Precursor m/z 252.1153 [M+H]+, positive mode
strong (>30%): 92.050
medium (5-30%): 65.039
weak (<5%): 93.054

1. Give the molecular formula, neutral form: C12H14FN3O2
2. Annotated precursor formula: C12H15FN3O2+
3. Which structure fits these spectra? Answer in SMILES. Cc1cccc(C(=O)N2CC(F)CC2C(N)=O)n1
4. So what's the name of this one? (2S,4R)-4-fluoro-1-(6-methylpyridine-2-carbonyl)pyrrolidine-2-carboxamide
5. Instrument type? Bruker timsTOF Pro 2
6. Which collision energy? 60 eV
